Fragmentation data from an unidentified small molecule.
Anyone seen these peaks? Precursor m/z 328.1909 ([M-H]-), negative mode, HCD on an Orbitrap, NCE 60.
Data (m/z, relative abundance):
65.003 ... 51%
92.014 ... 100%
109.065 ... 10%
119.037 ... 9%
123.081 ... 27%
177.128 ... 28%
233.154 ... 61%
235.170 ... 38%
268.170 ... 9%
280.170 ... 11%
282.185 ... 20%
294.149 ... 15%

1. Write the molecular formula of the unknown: C20H27NO3
2. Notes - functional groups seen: alcohol, nitrile, epoxide, steroid-type tetracycle
3. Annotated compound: Trilostane
4. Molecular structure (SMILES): CC12CCC3C(CCC45OC4C(O)=C(C#N)CC35C)C1CCC2O
